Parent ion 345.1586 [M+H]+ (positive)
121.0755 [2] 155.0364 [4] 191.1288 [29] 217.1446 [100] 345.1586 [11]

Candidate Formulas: C13H26ClFN2O5 (-0.3 ppm), C12H26F2N4OS2 (-0.8 ppm), C22H20N2O2 (-3.4 ppm), C13H27F2N2O2PS (+4.2 ppm), C15H25F4O2P (-4.4 ppm); 31 CHNOPSFCl formulas within 5 ppm
Formula: C22H20N2O2
Rdbe: 14
Groups: amide, benzene ring
Smiles: Cc1ccccc1C(=O)Nc1ccccc1NC(=O)c1ccccc1C
Instrument: Orbitrap ID-X
Collision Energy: 45% (normalized)
